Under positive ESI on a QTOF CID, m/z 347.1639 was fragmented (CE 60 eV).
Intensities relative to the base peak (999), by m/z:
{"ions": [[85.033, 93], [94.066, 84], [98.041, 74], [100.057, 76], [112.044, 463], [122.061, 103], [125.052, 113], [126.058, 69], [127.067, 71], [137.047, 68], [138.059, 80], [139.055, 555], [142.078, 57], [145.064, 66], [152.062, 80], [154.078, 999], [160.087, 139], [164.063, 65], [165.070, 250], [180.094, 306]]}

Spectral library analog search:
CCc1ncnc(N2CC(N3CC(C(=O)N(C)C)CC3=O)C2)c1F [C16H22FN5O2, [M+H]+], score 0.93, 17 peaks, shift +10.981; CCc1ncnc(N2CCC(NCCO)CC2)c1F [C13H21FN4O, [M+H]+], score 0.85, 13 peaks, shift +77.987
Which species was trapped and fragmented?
[M+H]+
Top-ranked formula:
C16H19FN6O2
Notes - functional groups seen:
lactam; pyrimidine; aryl fluoride
What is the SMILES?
CCc1ncnc(N2CC(N3CC(c4nc(C)no4)CC3=O)C2)c1F
